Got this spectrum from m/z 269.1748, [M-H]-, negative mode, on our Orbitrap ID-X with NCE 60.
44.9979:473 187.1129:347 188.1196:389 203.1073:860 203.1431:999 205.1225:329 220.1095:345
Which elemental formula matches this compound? C15H26O4. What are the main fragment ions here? 220.1095 C13H16O3-; 205.1225 C13H17O2-; 203.1431 C14H19O-; 203.1073 C13H15O2-; 188.1196 C13H16O-; 187.1129 C13H15O-. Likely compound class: Organic oxygen compounds > Organooxygen compounds > Alcohols and polyols. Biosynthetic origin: Terpenoids; Sesquiterpenoids; Drimane sesquiterpenoids. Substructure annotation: alcohol. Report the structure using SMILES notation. CC1(C)CCCC2(C)C1C(O)C=C(CO)C2(O)CO. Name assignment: 12-Hydroxy-6-epi-albrassitriol. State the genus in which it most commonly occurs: Aspergillus.
